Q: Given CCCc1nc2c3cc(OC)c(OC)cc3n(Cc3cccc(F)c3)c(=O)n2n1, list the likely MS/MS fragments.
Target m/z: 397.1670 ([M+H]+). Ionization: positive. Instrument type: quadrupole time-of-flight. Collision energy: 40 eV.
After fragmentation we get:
(83.0303, 4); (109.0457, 100); (245.0678, 5); (245.1039, 3); (260.0912, 37); (273.0992, 18); (287.1146, 4); (288.1226, 12); (397.1690, 19)
